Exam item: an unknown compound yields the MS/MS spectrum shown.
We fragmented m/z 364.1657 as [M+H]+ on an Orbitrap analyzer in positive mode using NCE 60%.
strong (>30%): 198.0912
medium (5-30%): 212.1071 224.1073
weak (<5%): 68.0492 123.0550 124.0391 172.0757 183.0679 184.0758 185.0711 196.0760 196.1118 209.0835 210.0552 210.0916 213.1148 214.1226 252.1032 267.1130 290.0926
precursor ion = C21H22N3O3+
formula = C21H21N3O3
rdbe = 13
smiles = CC1(C)C=CN2C(=O)C3=CCCN3C(=O)C2CC12Nc1ccccc1C2=O
name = Austamide
main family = Trichocomaceae
